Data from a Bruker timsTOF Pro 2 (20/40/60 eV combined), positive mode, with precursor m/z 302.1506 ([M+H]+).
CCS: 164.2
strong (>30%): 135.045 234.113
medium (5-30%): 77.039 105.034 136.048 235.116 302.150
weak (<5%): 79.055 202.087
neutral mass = 301.1426
candidate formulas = C16H19N3O3 (+2.3 ppm), C10H21F2N3O5 (-5.3 ppm), C12H25ClFNO4 (-7.6 ppm), C13H23N3O3S (-8.9 ppm); 30 CHNOPSFCl formulas within 10 ppm
formula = C16H19N3O3
fragments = 234.113 C13H16NO3+; 135.045 C8H7O2+; 77.039 C6H5+
diagnostic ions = 77.039 = phenyl
smiles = COC1CC(c2ncc[nH]2)N(Cc2cccc3c2OCO3)C1
